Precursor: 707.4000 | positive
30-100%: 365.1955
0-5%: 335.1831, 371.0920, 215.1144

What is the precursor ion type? [2M+Na]+. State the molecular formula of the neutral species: C19H26N4O2. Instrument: Bruker timsTOF Pro 2. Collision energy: 40 eV. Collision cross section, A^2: 260.8.
